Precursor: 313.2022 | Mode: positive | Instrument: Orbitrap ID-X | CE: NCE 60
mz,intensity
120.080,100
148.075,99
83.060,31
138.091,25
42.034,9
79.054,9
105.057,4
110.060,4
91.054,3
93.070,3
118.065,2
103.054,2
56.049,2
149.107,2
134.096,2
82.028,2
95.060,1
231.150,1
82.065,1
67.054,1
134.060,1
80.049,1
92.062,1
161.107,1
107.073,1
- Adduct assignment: [M+H]+
- Empirical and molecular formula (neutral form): C18H24N4O
- Deduced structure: CN(C)c1cccc(C(=O)N2CCCCC2c2ccnn2C)c1
